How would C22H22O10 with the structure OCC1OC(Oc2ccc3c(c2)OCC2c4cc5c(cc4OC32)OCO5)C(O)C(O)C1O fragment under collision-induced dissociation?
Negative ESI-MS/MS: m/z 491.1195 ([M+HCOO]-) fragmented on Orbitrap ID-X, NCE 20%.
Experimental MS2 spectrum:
m/z|I(rel)|Ion
44.9978|1000|CHO2-
283.0597|912|
491.1185|22|
